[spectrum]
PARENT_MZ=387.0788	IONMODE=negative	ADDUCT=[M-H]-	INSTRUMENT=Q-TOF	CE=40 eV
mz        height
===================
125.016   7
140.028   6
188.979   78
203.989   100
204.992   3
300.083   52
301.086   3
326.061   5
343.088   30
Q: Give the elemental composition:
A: C16H21ClN2O5S
Q: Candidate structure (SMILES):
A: Cc1c(Cl)cc(C(=O)O)cc1S(=O)(=O)N1CCCC(CC(N)=O)CC1
Q: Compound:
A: 3-{[4-(carbamoylmethyl)azepan-1-yl]sulfonyl}-5-chloro-4-methylbenzoic acid
